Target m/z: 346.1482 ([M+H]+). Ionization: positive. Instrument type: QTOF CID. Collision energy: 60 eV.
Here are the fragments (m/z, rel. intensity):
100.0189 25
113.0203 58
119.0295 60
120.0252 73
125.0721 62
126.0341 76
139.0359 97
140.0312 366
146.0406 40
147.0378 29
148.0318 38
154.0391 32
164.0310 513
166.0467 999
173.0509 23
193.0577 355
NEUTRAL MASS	345.1401
PRECURSOR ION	C17H18F2N5O+
FRAGMENTS	193.0577 C10H7F2N2+; 164.0310 C9H4F2N+; 125.0721 C6H9N2O+
FORMULA	C17H17F2N5O
RDBE	11
GROUPS	tertiary amine; benzene ring; pyrrolidine; pyrazole; aryl fluoride
SMILES	Cc1noc(C2CCN(Cc3c[nH]nc3-c3c(F)cccc3F)C2)n1
